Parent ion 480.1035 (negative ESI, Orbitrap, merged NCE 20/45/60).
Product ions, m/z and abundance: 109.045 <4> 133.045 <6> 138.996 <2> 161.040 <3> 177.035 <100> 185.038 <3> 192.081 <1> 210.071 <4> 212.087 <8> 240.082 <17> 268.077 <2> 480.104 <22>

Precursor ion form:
[M-H]-
MONOISOTOPIC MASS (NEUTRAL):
481.1108
Formula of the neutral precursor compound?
C24H20FN3O5S
State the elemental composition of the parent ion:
C24H19FN3O5S-
Seeing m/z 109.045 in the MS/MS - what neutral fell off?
C17H13N3O5S
Sum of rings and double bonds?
16
In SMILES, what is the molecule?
c1(C(=O)OCC)sc(N2C(=O)C(=O)C(=C(O)c3ccc(C)c(F)c3)C2c2cccnc2)nc1C
